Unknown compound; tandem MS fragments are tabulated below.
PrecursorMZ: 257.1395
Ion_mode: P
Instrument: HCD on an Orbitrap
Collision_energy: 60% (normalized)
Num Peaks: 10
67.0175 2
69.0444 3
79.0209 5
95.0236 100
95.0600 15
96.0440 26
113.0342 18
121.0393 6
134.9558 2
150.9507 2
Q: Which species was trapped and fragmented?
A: [M+H]+
Q: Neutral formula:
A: C14H16N4O
Q: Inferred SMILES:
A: O=C(Nc1ccncc1)c1ccnn1C1CCCC1
